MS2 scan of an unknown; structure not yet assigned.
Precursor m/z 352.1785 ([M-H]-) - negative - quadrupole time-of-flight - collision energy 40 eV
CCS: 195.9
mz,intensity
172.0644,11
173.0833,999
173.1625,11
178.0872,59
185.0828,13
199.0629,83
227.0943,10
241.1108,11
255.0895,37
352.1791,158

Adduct [M-H]- -> M = 352.1785 + 1.0073 = 353.1858 Da
Accurate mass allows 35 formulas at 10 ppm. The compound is C19H23N5O2 (+1.7 ppm, 11 rings plus double bonds).
Fragment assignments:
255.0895 C13H11N4O2-, loss of C6H11N
199.0629 C10H7N4O-, loss of C9H15NO
178.0872 C10H12NO2-, loss of C9H10N4
173.0833 C9H9N4-, loss of C10H13NO2
Substructure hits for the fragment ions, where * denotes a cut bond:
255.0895 *C(=O)CC(*)C(=O)Nc1[nH]nc(-c2ccncc2)c1C
199.0629 *C(=O)Nc1[nH]nc(-c2ccncc2)c1C
178.0872 *C(=O)C1CC(=O)N(C2CCCC2)C1
173.0833 *Nc1[nH]nc(-c2ccncc2)c1C
The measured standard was 1-cyclopentyl-N-[4-methyl-3-(pyridin-4-yl)-1H-pyrazol-5-yl]-5-oxopyrrolidine-3-carboxamide (C19H23N5O2), SMILES Cc1c(-c2ccncc2)n[nH]c1NC(=O)C1CC(=O)N(C2CCCC2)C1.
